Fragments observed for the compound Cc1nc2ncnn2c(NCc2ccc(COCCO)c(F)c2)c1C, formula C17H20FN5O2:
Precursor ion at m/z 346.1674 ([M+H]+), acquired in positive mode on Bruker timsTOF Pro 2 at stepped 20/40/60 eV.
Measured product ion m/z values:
ProductMz:
73.029 91.055 95.030 109.046 111.061 123.061 123.080 137.040 138.048 139.056 164.094 183.082 284.132 346.168
Abundance:
2 8 3 22 15 4 3 3 8 7 6 6 23 100
annotation:
[C3H5O2+] - [C6H4F+] [C7H6F+] [C7H8F+] [C8H8F+] [C8H11O+] [C8H6FO+] - [C8H8FO+] - [C10H12FO2+] [C15H15FN5+] [C17H21FN5O2+]
